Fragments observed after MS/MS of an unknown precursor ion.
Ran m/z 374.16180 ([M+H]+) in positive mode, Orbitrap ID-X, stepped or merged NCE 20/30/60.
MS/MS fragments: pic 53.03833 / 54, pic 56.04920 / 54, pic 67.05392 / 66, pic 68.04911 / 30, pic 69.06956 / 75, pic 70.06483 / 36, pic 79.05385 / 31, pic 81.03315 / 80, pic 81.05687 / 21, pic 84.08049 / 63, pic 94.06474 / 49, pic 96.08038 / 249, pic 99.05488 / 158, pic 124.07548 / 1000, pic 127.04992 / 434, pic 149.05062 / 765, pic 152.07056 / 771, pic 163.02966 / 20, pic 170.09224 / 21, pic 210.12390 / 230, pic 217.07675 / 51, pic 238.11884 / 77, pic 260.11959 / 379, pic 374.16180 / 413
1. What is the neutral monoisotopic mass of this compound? 373.1550
2. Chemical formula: C18H20FN5O3
3. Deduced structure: O=C(CN1CCCC(c2nc(-c3ccc(F)cc3)no2)C1)N1CCNC1=O
4. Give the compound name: 1-(2-{3-[3-(4-fluorophenyl)-1,2,4-oxadiazol-5-yl]piperidin-1-yl}acetyl)imidazolidin-2-one
